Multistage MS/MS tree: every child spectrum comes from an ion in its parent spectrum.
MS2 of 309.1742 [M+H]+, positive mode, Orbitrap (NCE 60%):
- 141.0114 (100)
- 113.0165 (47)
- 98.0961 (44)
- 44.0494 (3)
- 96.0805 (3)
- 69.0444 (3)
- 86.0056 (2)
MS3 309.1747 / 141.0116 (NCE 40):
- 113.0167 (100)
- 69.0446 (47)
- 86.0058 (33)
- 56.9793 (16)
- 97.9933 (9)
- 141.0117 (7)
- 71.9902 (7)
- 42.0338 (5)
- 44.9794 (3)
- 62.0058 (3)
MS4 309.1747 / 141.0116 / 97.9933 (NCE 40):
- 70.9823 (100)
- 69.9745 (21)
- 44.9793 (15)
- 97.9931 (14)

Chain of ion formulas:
C15H25N4OS+, minus C10H20N2 gives C5H5N2OS+, minus C2H3O gives C3H2N2S+
Assigned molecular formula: C15H24N4OS. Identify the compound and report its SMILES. CNc1ncc(C(=O)N2CCCC(N3CCCC3)CC2)s1.
